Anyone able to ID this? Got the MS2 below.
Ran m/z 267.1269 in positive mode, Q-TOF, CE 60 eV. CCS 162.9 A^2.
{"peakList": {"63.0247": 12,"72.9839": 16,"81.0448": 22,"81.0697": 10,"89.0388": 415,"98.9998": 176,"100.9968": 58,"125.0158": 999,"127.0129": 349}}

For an [M+H]+ ion, the uncharged species has mass 267.1269 - 1.0073 = 266.1196 Da.
formula_candidates=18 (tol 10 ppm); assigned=C14H19ClN2O; error=+3.9 ppm; rdbe=6
Subformula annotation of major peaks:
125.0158 C7H6Cl+, loss of C7H14N2O; chlorobenzyl
89.0388 C7H5+, loss of C7H15ClN2O
Result: 1-{[(4-chlorophenyl)methyl]amino}cyclohexane-1-carboxamide | C14H19ClN2O | NC(=O)C1(NCc2ccc(Cl)cc2)CCCCC1
